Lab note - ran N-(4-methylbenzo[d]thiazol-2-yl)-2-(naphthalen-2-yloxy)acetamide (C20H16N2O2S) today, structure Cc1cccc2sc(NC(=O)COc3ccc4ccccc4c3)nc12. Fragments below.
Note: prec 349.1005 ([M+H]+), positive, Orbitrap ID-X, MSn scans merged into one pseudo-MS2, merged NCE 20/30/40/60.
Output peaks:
129.0697:211[C10H9+] 150.0371:442[C8H8NS+] 157.0647:142[C11H9O+] 164.0402:419[C8H8N2S+] 165.0480:999[C8H9N2S+] 177.0480:918[C9H9N2S+] 205.0430:343[C10H9N2OS+] 349.1009:777[C20H17N2O2S+]
